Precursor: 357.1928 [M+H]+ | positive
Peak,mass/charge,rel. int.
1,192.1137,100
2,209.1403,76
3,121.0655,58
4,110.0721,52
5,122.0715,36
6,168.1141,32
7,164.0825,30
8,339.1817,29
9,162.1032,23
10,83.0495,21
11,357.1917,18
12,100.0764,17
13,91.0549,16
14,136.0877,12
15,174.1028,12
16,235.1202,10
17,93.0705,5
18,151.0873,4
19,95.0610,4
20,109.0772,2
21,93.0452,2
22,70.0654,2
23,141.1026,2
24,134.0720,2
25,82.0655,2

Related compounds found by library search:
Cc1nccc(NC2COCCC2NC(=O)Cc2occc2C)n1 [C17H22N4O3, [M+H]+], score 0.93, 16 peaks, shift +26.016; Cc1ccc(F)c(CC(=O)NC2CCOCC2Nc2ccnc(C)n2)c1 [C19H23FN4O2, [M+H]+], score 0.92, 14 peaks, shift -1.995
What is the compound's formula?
C19H24N4O3
m/z 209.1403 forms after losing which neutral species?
C9H8O2
Key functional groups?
amide; methoxy; benzene ring; pyrimidine
Structure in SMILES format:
COc1ccccc1CC(=O)NC1CCOCC1Nc1ccnc(C)n1
Instrument:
Bruker timsTOF Pro 2
Energy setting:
40 eV
Collision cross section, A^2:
187.9
